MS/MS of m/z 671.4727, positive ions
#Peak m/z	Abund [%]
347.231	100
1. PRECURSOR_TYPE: [2M+Na]+
2. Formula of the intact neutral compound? C18H32N2O3
3. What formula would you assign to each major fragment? 347.231 C18H32N2NaO3+
4. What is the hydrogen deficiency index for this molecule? 4
5. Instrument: Bruker timsTOF Pro 2
6. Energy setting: 40 eV
7. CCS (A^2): 282.3
